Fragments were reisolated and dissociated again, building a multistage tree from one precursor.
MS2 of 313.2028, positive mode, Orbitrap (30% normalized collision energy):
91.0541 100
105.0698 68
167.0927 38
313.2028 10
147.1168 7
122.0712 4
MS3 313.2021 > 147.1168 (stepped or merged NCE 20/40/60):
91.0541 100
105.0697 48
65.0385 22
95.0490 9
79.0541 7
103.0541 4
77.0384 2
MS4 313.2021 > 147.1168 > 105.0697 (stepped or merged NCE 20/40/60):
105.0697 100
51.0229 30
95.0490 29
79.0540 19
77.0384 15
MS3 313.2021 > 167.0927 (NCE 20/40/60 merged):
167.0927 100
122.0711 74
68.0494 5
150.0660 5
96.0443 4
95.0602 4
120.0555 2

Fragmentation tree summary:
C18H25N4O+ -(C7H10N4O)-> C11H15+ -(C3H6)-> C8H9+
C18H25N4O+ -(C11H14)-> C7H11N4O+
{"adduct": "[M+H]+", "formula": "C18H24N4O", "smiles": "CC(C)CC(NC(=O)C1CCn2ncnc2C1)c1ccccc1"}
